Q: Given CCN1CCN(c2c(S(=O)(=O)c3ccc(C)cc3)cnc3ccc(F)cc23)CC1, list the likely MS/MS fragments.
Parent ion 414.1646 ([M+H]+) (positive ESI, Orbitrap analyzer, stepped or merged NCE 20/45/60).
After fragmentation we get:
44.049 7 C2H6N+
72.080 19 C4H10N+
84.080 15 C5H10N+
119.085 6
187.066 15 C11H8FN2+
244.124 15 C14H15FN3+
343.091 10 C18H16FN2O2S+
414.164 100 C22H25FN3O2S+
